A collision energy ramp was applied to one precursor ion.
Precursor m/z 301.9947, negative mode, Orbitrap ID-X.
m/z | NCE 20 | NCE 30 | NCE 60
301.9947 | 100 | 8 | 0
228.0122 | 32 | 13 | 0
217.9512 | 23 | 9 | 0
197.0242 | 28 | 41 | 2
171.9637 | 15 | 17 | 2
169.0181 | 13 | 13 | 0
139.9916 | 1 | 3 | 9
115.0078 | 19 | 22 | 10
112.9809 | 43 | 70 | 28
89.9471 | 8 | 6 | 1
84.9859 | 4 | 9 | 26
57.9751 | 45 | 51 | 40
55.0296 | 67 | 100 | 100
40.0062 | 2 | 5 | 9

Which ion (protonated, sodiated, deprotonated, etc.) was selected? [M-H]-. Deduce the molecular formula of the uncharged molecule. C7H9N7OS3. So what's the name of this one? N-[5-(methylsulfanyl)-1,3,4-thiadiazol-2-yl]-2-[(1-methyl-1H-tetrazol-5-yl)sulfanyl]acetamide. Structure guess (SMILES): CSc1nnc(NC(=O)CSc2nnnn2C)s1.
